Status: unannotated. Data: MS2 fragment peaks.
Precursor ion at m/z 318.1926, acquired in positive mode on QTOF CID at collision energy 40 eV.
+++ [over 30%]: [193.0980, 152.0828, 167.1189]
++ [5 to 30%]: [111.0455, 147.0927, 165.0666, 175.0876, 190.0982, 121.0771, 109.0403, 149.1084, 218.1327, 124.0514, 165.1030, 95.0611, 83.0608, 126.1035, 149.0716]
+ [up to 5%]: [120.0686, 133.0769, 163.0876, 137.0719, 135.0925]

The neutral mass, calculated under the [M+H]+ assumption, is 318.1926 - 1.0073 = 317.1853 Da.
10 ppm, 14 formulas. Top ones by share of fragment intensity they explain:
C16H23N5O2 +0.5 ppm, 86%
C13H24FN5O3 -3.1 ppm, 48%
C11H24ClN9 +3.2 ppm, 41%
C14H28N3O3P -4.7 ppm, 50%
The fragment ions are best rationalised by C16H23N5O2 (delta +0.5 ppm, RDBE 8).
Reading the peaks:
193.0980 C10H13N2O2+, loss of C6H11N3
190.0982 C10H12N3O+, loss of C6H12N2O
175.0876 C10H11N2O+, loss of C6H13N3O
167.1189 C9H15N2O+, loss of C7H9N3O
165.0666 C8H9N2O2+, loss of C8H15N3
152.0828 C7H10N3O+, loss of C9H14N2O
147.0927 C9H11N2+, loss of C7H13N3O2
121.0771 C7H9N2+, loss of C9H15N3O2
111.0455 C6H7O2+, loss of C10H17N5
Solution: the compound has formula C16H23N5O2 and SMILES CCc1cc(NC(=O)C2CCCOC2c2nccn2C)n(C)n1.
